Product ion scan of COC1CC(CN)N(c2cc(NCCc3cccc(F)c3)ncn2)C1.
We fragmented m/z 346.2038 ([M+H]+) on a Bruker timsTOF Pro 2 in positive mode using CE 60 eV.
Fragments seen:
273.1154 212 C14H14FN4O+
257.1209 510 C14H14FN4+
245.1205 243 C13H14FN4+
219.1246 207 C11H15N4O+
191.1059 999 C10H13N3O+
189.1141 108
159.0796 136
149.0828 198
148.0744 137
147.0691 158
135.0677 566
123.0614 504 C8H8F+
120.0565 129
108.0559 97 C5H6N3+
103.0548 452
77.0391 100 C6H5+
